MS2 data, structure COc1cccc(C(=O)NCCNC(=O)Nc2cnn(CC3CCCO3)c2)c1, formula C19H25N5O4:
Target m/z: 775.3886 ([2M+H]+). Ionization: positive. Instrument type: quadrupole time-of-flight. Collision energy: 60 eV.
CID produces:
large, above 30% of base peak: [178.087 / 168.114 / 135.045]
medium, 5-30%: [221.094 / 195.114]
small, below 5%: [237.134 / 194.095]
Ion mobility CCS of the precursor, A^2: 259.0
